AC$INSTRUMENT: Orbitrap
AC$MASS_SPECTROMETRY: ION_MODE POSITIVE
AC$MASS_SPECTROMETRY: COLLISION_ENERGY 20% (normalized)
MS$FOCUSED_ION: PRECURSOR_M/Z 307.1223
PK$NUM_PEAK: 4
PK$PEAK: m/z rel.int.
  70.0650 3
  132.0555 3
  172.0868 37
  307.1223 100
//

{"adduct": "[M+H]+", "neutral_mass": "306.1150", "formula": "C14H18N4O2S", "fragments": "172.0868 C10H10N3+", "smiles": "CN(C1CCN(c2ccc(C#N)cn2)C1)S(=O)(=O)C1CC1"}
